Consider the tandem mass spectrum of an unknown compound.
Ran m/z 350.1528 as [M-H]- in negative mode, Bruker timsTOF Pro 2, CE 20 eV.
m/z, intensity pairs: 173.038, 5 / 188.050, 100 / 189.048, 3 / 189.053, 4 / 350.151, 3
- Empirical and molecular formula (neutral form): C17H25N3O3S
- Give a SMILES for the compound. CCn1cc(S(=O)(=O)NCC(CC(C)O)c2ccccc2)nc1C
- Compound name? 1-ethyl-N-(4-hydroxy-2-phenylpentyl)-2-methyl-1H-imidazole-4-sulfonamide
